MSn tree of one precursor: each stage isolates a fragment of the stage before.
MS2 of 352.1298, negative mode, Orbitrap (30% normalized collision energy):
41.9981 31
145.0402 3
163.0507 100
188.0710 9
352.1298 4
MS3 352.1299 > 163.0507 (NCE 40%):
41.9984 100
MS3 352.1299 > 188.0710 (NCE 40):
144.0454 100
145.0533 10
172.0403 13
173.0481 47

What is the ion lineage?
C19H18N3O4- -(C11H11NO2)-> C8H7N2O2-
C19H18N3O4- -(C8H8N2O2)-> C11H10NO2-
- Precursor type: [M-H]-
- Molecular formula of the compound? C19H19N3O4
- Predicted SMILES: COc1cccc(N2CC(NC(=O)c3cccc(C(N)=O)c3)CC2=O)c1
